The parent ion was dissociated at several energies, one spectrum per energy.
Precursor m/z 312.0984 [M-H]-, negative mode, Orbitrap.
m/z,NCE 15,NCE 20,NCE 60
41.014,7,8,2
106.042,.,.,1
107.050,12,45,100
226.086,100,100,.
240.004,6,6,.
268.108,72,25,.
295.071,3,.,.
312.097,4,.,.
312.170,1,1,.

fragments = 268.108 C15H14N3O2-, 107.050 C7H7O-
formula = C16H15N3O4
class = Phenylpropanoids and polyketides / Depsides and depsidones
smiles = NC(N)=Nc1ccc(C(=O)Oc2ccc(CC(=O)O)cc2)cc1
